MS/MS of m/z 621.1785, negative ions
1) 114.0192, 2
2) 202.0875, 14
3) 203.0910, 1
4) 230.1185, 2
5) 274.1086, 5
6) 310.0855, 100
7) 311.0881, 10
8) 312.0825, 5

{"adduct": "[2M-H]-", "formula": "C15H18ClNO4", "fragments": "310.0855 C15H17ClNO4-, 274.1086 C15H16NO4-, 202.0875 C12H12NO2-", "rdbe": "7", "name": "(2R)-2-{[4-(2-chlorophenyl)oxan-4-yl]formamido}propanoic acid", "smiles": "CC(NC(=O)C1(c2ccccc2Cl)CCOCC1)C(=O)O", "instrument": "Bruker timsTOF Pro 2", "collision_energy": "20/40/60 eV combined", "ccs": "233.4"}
